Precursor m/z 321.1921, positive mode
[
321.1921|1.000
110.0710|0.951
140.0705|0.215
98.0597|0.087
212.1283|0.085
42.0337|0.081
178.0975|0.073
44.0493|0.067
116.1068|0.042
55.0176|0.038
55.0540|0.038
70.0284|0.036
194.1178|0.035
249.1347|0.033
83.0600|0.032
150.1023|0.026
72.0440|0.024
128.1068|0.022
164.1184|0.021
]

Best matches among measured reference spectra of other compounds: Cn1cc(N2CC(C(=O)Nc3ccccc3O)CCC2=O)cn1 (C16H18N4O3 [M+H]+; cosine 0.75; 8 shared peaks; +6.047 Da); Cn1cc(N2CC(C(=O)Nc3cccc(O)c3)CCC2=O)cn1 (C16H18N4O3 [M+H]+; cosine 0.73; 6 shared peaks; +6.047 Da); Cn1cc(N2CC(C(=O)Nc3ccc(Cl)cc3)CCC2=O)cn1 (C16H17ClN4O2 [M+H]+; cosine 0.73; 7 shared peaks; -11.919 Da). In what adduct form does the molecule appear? [M+H]+. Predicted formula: C16H24N4O3. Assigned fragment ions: 212.1283 C11H18NO3+; 140.0705 C7H10NO2+; 110.0710 C5H8N3+; 98.0597 C5H8NO+; 42.0337 C2H4N+. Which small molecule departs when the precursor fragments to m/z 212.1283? C5H7N3. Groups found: amide, lactam, morpholine, pyrazole. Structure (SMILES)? Cn1cc(N2CC(C(=O)N3CCOCC3(C)C)CCC2=O)cn1. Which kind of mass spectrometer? Orbitrap ID-X. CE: NCE 20/30/45/60 merged.
